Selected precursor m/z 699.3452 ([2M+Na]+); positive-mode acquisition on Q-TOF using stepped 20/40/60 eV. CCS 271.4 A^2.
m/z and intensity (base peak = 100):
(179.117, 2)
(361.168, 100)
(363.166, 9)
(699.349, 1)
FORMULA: C16H26N4O2S
PRECURSOR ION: C32H52N8NaO4S2+
RDBE: 6
SMILES: CCCN1CCCN(C(=O)NCCc2csc(CC)n2)CC1=O
